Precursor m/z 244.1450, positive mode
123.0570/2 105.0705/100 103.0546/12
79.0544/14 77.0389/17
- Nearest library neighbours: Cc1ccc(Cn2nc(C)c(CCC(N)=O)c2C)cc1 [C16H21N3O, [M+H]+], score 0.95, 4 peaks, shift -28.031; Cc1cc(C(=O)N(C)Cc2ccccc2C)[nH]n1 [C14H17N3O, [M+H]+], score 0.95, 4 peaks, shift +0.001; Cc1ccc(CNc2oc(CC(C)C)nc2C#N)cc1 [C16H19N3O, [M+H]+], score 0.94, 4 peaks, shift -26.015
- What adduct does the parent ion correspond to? [M+H]+
- Give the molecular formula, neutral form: C14H17N3O
- Formula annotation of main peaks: 105.0705 C8H9+; 79.0544 C6H7+; 77.0389 C6H5+
- Top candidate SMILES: Cc1ccc(CNC(=O)c2n[nH]c(C)c2C)cc1
- Instrument: Bruker timsTOF Pro 2
- Energy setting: 20/40/60 eV combined
- CCS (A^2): 157.2
